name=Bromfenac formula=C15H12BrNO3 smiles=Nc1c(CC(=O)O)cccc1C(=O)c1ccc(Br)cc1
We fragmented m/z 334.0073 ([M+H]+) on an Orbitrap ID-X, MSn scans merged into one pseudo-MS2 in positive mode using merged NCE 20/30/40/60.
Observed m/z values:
ProductMz: 51.0228; 76.0306; 77.0384; 95.0489; 104.0492; 132.0442; 150.0546; 160.0390; 180.0805; 181.0883; 182.9438; 208.0754; 209.0832; 288.0015; 315.9963; 334.0068
I: 18; 9; 15; 15; 36; 59; 20; 9; 43; 9; 24; 17; 37; 100; 22; 8
